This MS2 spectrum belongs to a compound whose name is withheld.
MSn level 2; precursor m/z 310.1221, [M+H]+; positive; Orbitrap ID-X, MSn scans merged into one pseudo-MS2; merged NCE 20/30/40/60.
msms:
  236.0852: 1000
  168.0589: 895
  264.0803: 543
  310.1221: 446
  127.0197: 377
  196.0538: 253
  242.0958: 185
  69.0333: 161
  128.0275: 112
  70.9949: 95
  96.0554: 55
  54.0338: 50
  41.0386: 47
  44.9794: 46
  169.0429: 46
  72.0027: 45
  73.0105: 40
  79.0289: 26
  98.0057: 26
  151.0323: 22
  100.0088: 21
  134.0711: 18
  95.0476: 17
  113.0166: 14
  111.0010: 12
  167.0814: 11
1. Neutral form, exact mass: 309.1147
2. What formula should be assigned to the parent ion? C14H20N3O3S+
3. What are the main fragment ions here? 264.0803 C12H14N3O2S+; 242.0958 C10H16N3O2S+; 236.0852 C11H14N3OS+; 196.0538 C8H10N3OS+; 168.0589 C7H10N3S+; 128.0275 C4H6N3S+; 127.0197 C4H5N3S+; 69.0333 C4H5O+
4. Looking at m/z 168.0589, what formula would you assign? C7H10N3S+
5. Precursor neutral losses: C2H6O (ethanol) to 264.0803
6. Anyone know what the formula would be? C14H19N3O3S
7. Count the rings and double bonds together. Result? 7
8. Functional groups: ester, amide, thioether
9. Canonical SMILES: CCOC(=O)C(CC)Sc1ccc(NC(=O)C2CC2)nn1
